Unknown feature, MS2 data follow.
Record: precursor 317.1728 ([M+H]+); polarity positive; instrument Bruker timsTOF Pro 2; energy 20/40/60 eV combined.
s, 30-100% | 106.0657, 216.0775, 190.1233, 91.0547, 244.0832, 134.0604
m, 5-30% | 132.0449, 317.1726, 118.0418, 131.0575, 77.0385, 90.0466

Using [M+H]+, the arithmetic 317.1728 - 1.0073 gives 316.1655 Da for M.
Q: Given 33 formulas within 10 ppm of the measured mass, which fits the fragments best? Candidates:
C12H21FN6O3 -1.2 ppm, 68%
C15H20N6O2 +2.4 ppm, 100%
C10H21ClN10 +5.1 ppm, 95%
Preferred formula C15H20N6O2 -- +2.4 ppm, RDBE 9, strongest fragment support.
Identify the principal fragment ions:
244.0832 C11H10N5O2+, loss of C4H11N
190.1233 C12H16NO+, loss of C3H5N5O
134.0604 C8H8NO+, loss of C7H13N5O
106.0657 C7H8N+, loss of C8H13N5O2
91.0547 C7H7+, loss of C8H14N6O2; benzyl/tropylium
Substructure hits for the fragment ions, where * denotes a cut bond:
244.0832 *C(=O)c1ccc(CNC(=O)Cn2cnnn2)cc1
190.1233 *Cc1ccc(C(=O)NC(C)CC)cc1
106.0657 *NCc1ccc(*)cc1
91.0547 *Cc1ccc(*)cc1
Note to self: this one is CCC(C)NC(=O)c1ccc(CNC(=O)Cn2cnnn2)cc1, C15H20N6O2.
